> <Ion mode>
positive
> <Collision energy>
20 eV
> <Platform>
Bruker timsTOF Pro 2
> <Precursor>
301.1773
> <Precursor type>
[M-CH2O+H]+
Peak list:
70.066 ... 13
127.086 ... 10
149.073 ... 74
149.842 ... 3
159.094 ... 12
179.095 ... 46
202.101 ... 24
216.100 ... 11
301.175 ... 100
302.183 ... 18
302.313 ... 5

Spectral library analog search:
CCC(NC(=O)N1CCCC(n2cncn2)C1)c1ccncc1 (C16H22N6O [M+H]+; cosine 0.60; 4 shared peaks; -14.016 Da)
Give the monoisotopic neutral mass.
330.1804
Which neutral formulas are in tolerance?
C16H22N6O2 (+0.5 ppm), C15H26N2O6 (+4.5 ppm), C15H27ClN4O2 (-5.0 ppm), C13H28F2N2O3S (+5.2 ppm), C20H26O4 (-7.6 ppm); 35 CHNOPSFCl formulas within 10 ppm
Q: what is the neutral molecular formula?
C16H22N6O2
What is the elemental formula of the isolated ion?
C15H21N6O+
What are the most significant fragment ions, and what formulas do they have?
202.101 C11H12N3O+; 179.095 C8H11N4O+; 149.073 C8H9N2O+
Which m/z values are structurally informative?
70.066 = pyrrolinium (proline/pyrrolidine immonium)
Assigned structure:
COC1CC(c2nc(C)n[nH]2)N(C(=O)c2cnn(C3CCC3)c2)C1
